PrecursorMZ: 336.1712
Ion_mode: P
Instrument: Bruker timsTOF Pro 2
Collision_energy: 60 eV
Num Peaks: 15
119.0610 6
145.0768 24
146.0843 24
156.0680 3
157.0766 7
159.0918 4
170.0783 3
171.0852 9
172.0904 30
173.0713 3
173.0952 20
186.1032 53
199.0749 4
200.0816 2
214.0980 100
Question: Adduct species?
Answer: [M+H]+
Question: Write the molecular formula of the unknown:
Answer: C20H21N3O2
Question: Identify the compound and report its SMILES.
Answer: Cc1cccc(C)c1OCC(=O)Nc1cccc(-c2nccn2C)c1
